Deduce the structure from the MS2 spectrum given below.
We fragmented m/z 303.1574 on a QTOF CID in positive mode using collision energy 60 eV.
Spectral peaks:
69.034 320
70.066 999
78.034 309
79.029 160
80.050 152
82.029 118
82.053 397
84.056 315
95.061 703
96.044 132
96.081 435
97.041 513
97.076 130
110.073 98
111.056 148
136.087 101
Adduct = [M+H]+
Neutral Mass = 302.1491
Diagnostic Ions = 70.066 = pyrrolinium (proline/pyrrolidine immonium)
Formula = C14H18N6O2
Groups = amide, pyrrolidine
Smiles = O=C(CCn1ccnn1)N1CCCC1c1noc(C2CC2)n1
